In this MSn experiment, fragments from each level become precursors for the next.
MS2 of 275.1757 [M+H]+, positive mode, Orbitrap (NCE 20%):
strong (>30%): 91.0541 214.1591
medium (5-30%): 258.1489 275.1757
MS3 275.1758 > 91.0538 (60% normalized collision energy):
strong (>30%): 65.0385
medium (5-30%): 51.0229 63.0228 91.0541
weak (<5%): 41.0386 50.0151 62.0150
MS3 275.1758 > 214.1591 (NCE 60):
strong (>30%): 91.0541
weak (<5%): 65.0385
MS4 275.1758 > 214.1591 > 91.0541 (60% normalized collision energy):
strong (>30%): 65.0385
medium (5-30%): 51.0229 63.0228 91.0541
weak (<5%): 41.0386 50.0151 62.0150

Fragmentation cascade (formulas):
C16H23N2O2+ -(C9H16N2O2)-> C7H7+
C16H23N2O2+ -(CH3NO2)-> C15H20N+ -(C8H13N)-> C7H7+
1. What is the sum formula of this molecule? C16H22N2O2
2. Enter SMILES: NC12CCCC(NC(=O)OCc3ccccc3)(CC1)C2
